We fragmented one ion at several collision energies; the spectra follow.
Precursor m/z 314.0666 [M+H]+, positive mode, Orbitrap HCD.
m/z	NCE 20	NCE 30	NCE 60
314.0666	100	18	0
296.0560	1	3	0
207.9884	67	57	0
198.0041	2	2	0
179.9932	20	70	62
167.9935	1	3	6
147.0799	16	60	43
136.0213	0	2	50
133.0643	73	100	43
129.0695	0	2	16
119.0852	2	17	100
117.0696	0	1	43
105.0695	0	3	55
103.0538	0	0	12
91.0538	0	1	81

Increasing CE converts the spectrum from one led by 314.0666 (C17H16NOS2+) to one led by 119.0852 (C9H11+).
Formula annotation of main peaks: 207.9884 C9H6NOS2+; 179.9932 C8H6NS2+; 147.0799 C10H11O+; 136.0213 C7H6NS+; 133.0643 C9H9O+; 129.0695 C10H9+; 119.0852 C9H11+; 117.0696 C9H9+. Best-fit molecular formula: C17H15NOS2. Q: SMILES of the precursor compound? c1cc(C)cc(C)c1C(=O)CSc1nc2ccccc2s1.
